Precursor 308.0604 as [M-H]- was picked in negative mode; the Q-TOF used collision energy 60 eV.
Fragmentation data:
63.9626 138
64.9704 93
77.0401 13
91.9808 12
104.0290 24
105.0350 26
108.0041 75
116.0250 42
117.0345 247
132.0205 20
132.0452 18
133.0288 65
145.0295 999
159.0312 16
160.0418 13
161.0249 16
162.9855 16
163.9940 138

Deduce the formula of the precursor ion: C14H14NO5S-
What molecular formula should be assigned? C14H15NO5S
Equivalents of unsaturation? 8
Present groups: sulfonamide; benzene ring
Can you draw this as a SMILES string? O1CCCC1CNS(=O)(=O)c1ccc2oc(=O)ccc2c1
